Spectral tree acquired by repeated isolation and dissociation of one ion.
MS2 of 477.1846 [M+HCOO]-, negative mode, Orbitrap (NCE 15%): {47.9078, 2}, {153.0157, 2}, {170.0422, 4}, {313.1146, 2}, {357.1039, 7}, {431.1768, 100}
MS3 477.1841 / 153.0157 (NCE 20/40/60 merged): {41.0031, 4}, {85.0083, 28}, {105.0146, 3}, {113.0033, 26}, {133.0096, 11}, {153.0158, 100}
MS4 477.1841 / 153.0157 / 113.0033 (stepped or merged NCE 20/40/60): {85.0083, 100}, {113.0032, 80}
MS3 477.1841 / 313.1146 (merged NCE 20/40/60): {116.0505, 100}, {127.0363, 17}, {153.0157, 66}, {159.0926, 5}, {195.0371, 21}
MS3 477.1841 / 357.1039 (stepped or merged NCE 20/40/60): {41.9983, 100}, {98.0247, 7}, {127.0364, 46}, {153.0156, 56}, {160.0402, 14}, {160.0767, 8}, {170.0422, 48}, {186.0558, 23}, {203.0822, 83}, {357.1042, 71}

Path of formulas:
C24H27F2N2O6-, minus C16H24N2O5 gives C8H3F2O-, minus F2H2 gives C8HO-
Molecular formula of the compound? C23H26F2N2O4. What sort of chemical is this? Amino acids, peptides, and analogues. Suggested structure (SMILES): CC(NC(=O)Cc1cc(F)cc(F)c1)C(=O)NC(C(=O)OC(C)(C)C)c1ccccc1. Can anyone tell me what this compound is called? dapt.
